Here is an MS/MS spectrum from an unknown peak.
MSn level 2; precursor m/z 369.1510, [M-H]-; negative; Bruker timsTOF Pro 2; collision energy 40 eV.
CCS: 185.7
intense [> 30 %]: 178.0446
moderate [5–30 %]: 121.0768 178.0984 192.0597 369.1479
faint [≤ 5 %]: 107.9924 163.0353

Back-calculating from [M-H]-, 369.1510 + 1.0073 yields a neutral mass of 370.1583 Da.
83 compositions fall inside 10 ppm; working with C18H22N6OS (+1.9 ppm; RDBE 11).
Explained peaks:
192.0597 C9H10N3S-, loss of C9H11N3O
178.0984 C9H12N3O-, loss of C9H9N3S
178.0446 C8H8N3S-, loss of C10H13N3O
121.0768 C7H9N2-, loss of C11H12N4OS
Substructure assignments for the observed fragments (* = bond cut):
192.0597 *CNc1nc(CC)nc2sccc12
178.0984 *C1CC(=O)N(C)C1c1cnn(C)c1
178.0446 *Nc1nc(CC)nc2sccc12
The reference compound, CCc1nc(NCC2CC(=O)N(C)C2c2cnn(C)c2)c2ccsc2n1, has the formula C18H22N6OS.
